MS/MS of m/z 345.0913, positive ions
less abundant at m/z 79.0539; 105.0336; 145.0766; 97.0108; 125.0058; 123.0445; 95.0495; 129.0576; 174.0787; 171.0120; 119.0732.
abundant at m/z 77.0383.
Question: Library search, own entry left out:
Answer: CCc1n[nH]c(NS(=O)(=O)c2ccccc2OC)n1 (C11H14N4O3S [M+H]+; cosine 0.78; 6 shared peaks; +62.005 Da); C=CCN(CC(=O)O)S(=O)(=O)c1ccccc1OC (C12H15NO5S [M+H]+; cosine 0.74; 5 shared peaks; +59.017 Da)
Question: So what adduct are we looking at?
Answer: [M+H]+
Question: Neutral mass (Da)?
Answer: 344.0831
Question: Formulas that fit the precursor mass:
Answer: C8H16F4N2O8 (-0.7 ppm), C17H16N2O4S (+2.7 ppm), C9H20N4O6S2 (+4.6 ppm); 105 CHNOPSFCl formulas within 10 ppm
Question: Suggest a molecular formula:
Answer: C17H16N2O4S
Question: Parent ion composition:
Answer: C17H17N2O4S+
Question: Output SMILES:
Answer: O=S(=O)(Nc1c(C)noc1-c1ccccc1)c1ccccc1OC
Question: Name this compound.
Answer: 2-methoxy-N-(3-methyl-5-phenyl-1,2-oxazol-4-yl)benzene-1-sulfonamide
Question: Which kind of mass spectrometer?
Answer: Bruker timsTOF Pro 2
Question: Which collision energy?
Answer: 40 eV
Question: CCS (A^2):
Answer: 172.7
